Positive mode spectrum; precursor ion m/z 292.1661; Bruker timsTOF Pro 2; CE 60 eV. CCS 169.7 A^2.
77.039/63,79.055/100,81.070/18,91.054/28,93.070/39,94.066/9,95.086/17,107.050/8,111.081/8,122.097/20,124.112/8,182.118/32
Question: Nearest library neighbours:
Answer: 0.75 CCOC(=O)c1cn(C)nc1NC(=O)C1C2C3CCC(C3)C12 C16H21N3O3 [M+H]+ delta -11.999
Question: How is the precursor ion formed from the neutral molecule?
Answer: [M+H]+
Question: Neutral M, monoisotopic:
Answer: 291.1583
Question: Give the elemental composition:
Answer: C15H21N3O3
Question: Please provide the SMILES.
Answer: COC(=O)C12CCCC1CN(Cc1nc(C3CC3)no1)C2
